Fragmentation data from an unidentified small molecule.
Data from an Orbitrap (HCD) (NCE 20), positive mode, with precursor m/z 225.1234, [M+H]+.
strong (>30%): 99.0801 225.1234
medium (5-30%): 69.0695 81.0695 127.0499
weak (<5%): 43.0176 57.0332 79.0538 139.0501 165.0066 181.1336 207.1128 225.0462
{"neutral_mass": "224.1161", "precursor_ion": "C11H17N2O3+", "fragments": "207.1128 C11H15N2O2+, 127.0499 C5H7N2O2+, 99.0801 C6H11O+, 81.0695 C6H9+, 69.0695 C5H9+", "neutral_losses": "H2O (water) to 207.1128", "formula": "C11H16N2O3", "rdbe": "5", "groups": "carboxylic acid, pyrazole", "smiles": "Cc1c(C(=O)O)cnn1CC1CCOCC1"}
